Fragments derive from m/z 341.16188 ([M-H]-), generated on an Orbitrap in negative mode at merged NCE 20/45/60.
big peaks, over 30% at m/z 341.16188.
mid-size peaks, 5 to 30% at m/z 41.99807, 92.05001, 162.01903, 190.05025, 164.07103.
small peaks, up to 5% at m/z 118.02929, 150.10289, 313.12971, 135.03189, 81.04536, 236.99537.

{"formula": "C18H22N4O3", "precursor_ion": "C18H21N4O3-", "rdbe": "10", "smiles": "CCOC(=O)c1ccc(NC(=O)N2CCC(c3cnn(C)c3)C2)cc1"}
